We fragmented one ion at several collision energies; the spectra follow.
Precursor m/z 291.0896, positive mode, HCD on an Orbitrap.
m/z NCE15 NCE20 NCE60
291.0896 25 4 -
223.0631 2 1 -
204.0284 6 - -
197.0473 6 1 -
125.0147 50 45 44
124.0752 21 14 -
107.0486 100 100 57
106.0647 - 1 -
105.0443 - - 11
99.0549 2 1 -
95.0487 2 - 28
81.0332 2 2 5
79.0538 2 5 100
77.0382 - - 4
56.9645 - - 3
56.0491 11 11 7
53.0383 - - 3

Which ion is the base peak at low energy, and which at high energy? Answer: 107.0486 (C7H7O+) and 79.0538 (C6H7+), respectively.
In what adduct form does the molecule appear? [M+H-H2O]+. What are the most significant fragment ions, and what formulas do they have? 125.0147 C7H6Cl+; 124.0752 C7H10NO+; 107.0486 C7H7O+; 95.0487 C6H7O+; 79.0538 C6H7+; 56.0491 C3H6N+. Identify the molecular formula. C15H17ClN2O3. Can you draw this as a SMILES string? O=C(NCCC(O)c1ccco1)NCc1ccc(Cl)cc1.
